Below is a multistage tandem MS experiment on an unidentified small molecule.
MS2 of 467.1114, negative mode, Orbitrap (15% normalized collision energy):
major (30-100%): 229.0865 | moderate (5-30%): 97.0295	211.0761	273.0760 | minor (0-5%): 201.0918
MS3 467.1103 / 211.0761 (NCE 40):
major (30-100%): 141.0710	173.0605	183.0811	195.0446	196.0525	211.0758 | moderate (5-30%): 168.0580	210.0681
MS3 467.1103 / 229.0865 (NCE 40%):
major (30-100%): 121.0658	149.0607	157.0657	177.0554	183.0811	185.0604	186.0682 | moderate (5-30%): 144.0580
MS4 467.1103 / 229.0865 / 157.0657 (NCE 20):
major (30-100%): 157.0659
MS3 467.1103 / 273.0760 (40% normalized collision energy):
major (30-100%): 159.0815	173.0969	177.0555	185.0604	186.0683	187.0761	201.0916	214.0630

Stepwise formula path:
C22H24ClO9-, minus C8H13ClO7 gives C14H11O2-
C22H24ClO9-, minus C8H11ClO6 gives C14H13O3-, minus C3H4O2 gives C11H9O-
C22H24ClO9-, minus C7H11ClO4 gives C15H13O5-
What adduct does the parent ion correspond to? [M+Cl]-
Formula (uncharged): C22H24O9
Assign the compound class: Prenol lipids / Terpene lactones
Classification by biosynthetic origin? Terpenoids; Sesquiterpenoids
Output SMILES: C=C1C(=O)OC2C1C(OC(=O)C(=CC)COC(C)=O)C(O)C(C)=C1C(=O)C3OC3(C)C12
Organism(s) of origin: Lasiolaena santosii
